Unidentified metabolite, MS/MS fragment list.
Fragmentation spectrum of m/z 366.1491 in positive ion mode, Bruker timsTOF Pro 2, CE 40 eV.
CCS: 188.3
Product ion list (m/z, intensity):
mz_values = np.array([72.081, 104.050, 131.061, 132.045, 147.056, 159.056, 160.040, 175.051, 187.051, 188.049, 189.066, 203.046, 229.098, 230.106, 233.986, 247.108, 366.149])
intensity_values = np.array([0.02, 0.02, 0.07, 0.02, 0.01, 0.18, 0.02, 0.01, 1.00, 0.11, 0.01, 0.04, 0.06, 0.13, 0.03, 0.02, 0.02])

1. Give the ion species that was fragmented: [M+H]+
2. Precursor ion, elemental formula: C17H24N3O4S+
3. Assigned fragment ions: 230.106 C13H14N2O2+, 187.051 C10H7N2O2+, 159.056 C9H7N2O+
4. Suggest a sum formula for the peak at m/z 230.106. C13H14N2O2+
5. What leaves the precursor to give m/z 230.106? C4H10NO2S
6. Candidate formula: C17H23N3O4S
7. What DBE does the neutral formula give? 8
8. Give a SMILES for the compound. CCN(CC)S(=O)(=O)c1ccc2nc(O)cc(C(=O)NC(C)C)c2c1
